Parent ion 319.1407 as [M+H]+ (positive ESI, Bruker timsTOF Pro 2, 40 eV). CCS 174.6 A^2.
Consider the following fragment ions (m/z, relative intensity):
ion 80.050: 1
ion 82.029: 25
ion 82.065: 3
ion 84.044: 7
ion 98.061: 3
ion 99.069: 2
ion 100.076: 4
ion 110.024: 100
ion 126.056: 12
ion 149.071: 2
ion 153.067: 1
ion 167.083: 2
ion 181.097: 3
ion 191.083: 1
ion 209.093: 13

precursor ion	C15H19N4O4+
formula	C15H18N4O4
rdbe	9
smiles	C1CN(C(=O)c2cc(C)no2)C(c2nc(C3CC3)no2)C(C)O1
